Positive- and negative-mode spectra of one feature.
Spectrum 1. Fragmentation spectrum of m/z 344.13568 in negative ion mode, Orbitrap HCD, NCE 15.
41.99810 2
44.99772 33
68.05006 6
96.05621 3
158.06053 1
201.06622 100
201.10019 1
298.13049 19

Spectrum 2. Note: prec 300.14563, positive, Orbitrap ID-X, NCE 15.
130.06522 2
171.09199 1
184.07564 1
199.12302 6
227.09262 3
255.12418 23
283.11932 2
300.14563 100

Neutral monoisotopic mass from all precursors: 299.1375 from 344.13568 as [M+HCOO]-, 299.1384 from 300.14563 as [M+H]+.
formula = C15H17N5O2
fragments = from the [M+HCOO]- precursor, 298.13049 C15H16N5O2-; 201.06622 C11H9N2O2-
smiles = CCn1nncc1C(=O)N1Cc2ccccc2CC1C(N)=O
